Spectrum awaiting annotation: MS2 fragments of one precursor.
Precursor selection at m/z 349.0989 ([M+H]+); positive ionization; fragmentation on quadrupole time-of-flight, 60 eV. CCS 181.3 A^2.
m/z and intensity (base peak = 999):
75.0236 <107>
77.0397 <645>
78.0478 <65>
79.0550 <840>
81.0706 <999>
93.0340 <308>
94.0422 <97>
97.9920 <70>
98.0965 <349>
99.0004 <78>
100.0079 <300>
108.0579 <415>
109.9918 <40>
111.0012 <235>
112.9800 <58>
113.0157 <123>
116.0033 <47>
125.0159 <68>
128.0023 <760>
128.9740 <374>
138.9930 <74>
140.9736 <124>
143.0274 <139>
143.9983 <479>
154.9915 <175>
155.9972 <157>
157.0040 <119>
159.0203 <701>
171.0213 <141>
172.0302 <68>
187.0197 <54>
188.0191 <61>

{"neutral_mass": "348.0911", "precursor_ion": "C14H22ClN2O4S+", "fragments": "171.0213 C8H8ClO2+, 159.0203 C7H8ClO2+, 155.9972 C7H5ClO2+, 111.0012 C4H3N2S+, 98.0965 C6H12N+, 81.0706 C6H9+, 79.0550 C6H7+, 77.0397 C6H5+", "diagnostic_ions": "77.0397 = phenyl", "formula": "C14H21ClN2O4S", "groups": "methoxy; primary amine; sulfonamide; benzene ring; aryl chloride", "smiles": "COc1cc(Cl)c(S(=O)(=O)NC2CCCCC2N)cc1OC"}
